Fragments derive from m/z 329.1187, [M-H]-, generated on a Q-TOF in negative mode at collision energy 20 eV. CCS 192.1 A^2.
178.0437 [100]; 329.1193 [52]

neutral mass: 330.1263
formula: C15H18N6OS
fragments: 178.0437 C8H8N3S-
rdbe: 10
smiles: CCc1cc2c(NCc3cnc(COC)nc3N)ncnc2s1
